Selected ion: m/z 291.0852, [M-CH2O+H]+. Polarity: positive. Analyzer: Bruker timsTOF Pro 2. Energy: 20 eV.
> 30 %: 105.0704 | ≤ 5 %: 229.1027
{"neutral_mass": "320.0882", "formula": "C17H17FO3S", "rdbe": "9", "smiles": "Cc1ccc(CS(=O)Cc2cc(F)cc3c2OCOC3)cc1"}
